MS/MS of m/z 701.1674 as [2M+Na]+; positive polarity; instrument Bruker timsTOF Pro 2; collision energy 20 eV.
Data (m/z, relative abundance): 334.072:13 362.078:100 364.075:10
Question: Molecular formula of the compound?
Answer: C17H14ClN5O
Question: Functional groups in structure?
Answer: amide; benzene ring; aryl chloride
Question: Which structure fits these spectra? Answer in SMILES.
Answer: O=C(Cn1nnc(-c2cccc(Cl)c2)n1)N1CCc2ccccc21
Question: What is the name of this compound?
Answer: 2-[5-(3-chlorophenyl)-2H-1,2,3,4-tetrazol-2-yl]-1-(2,3-dihydro-1H-indol-1-yl)ethan-1-one
